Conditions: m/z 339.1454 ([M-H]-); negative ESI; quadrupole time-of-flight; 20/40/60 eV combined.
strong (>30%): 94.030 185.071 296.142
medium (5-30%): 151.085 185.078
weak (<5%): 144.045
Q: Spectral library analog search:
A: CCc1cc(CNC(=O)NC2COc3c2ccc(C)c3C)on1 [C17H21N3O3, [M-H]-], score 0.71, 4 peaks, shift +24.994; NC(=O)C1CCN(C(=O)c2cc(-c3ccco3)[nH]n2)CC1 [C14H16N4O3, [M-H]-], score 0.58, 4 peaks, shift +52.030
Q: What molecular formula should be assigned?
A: C18H20N4O3
Q: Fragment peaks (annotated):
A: 296.142 C17H18N3O2-, 185.071 C11H9N2O-, 94.030 C5H4NO-
Q: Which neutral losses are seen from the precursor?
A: CHNO (isocyanic acid) to 296.142
Q: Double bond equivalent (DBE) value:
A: 11
Q: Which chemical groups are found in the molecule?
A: amide, urea, benzene ring, pyridine, piperidine
Q: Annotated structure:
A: NC(=O)N1CCCC(C(=O)Nc2cccc(Oc3ccncc3)c2)C1
